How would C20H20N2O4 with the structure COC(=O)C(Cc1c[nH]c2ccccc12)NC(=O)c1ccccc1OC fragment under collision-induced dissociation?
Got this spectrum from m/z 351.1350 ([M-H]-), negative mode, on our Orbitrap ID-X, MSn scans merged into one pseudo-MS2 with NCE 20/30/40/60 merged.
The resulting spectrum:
> 30 %: m/z 102.0345	119.0497	175.0266	190.0498	222.0754
5–30 %: m/z 41.9982	93.0342	98.9956	117.0342	120.0449	146.0605	158.0238
≤ 5 %: m/z 91.0550	114.0189	118.0294	131.0371
